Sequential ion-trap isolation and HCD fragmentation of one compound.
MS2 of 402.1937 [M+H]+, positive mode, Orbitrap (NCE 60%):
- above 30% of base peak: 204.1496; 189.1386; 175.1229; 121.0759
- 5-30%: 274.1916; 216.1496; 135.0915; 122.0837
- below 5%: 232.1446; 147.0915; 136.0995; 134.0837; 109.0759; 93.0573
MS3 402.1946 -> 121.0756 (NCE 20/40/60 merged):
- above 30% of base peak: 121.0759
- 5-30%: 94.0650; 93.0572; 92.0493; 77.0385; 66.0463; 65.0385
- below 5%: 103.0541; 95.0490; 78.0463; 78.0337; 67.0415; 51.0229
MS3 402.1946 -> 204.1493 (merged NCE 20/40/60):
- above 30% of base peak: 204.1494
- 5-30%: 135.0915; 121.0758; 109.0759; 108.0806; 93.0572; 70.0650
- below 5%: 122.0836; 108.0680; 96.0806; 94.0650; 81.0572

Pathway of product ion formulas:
C22H29ClN3O2+ -(C15H20ClNO2)-> C7H9N2+
C22H29ClN3O2+ -(C10H11ClO2)-> C12H18N3+
formula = C22H28ClN3O2
smiles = Cc1cc(N2CCC(CNC(=O)C(C)(C)Oc3ccc(Cl)cc3)CC2)ccn1
